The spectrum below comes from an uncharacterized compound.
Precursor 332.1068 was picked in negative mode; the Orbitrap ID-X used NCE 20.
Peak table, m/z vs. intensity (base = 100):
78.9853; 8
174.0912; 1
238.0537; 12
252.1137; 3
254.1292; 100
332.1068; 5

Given [M-H]-, one obtains M = 332.1068 + 1.0073 = 333.1141 Da.
Got 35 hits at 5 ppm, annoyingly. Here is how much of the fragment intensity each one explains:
C16H19N3O3S -1.9 ppm, 92%
C14H13F2N7O -2.7 ppm, 10%
C8H21ClFN7O2S -2.8 ppm, 92%
C9H25ClN5O2PS -4.3 ppm, 10%
C16H16FN3O4 +4.8 ppm, 12%
Tie-break: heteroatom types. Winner C16H19N3O3S (-1.9 ppm, RDBE 9); runner-up C8H21ClFN7O2S needs more element kinds.
Sub-formulas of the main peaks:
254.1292 C15H16N3O-, loss of CH2O2S
252.1137 C15H14N3O-, loss of CH4O2S
238.0537 C11H12NO3S-, loss of C5H6N2
78.9853 CH3O2S-, loss of C15H15N3O
Which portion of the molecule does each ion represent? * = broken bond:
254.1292 *N(CC(=O)Nc1cccnc1)c1cc(C)ccc1C
252.1137 *N(CC(=O)Nc1cccnc1)c1cc(C)ccc1C
238.0537 *C(=O)CN(c1cc(C)ccc1C)S(C)(=O)=O
78.9853 *S(C)(=O)=O
Top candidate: 2-[2,5-dimethyl(methylsulfonyl)anilino]-N-(3-pyridinyl)acetamide, C16H19N3O3S, SMILES C(C(=O)Nc1cccnc1)N(c1cc(C)ccc1C)S(C)(=O)=O
Similar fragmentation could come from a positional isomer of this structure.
